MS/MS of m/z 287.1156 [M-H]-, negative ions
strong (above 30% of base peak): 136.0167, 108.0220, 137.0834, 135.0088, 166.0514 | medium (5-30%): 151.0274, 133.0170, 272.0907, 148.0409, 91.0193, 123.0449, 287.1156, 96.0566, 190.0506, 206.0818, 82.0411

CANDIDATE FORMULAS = C13H24Cl2F2 (+2.0 ppm), C14H16N4O3 (+2.2 ppm), C9H17ClN8O (+5.2 ppm), C8H17N8O2P (+5.8 ppm), C12H13FN8 (-6.4 ppm); 29 CHNOPSFCl formulas within 10 ppm
FORMULA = C14H16N4O3
FRAGMENTS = 272.0907 C13H12N4O3-; 166.0514 C8H8NO3-; 148.0409 C8H6NO2-; 137.0834 C6H9N4-; 135.0088 C7H3O3-
SMILES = COc1ccc(C(=O)NC2CCc3ncnn3C2)c(O)c1
NAME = 2-hydroxy-4-methoxy-N-{5H,6H,7H,8H-[1,2,4]triazolo[1,5-a]pyridin-6-yl}benzamide
INSTRUMENT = Bruker timsTOF Pro 2
COLLISION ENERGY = 40 eV
CCS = 170.0
